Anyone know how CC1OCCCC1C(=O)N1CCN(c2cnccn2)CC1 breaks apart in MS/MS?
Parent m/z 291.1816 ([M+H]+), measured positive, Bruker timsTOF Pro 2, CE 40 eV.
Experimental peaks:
strong (>30%): 99.081 122.072 165.114
medium (5-30%): 81.070 95.061 148.088 149.083 191.094
Collision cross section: 168.1
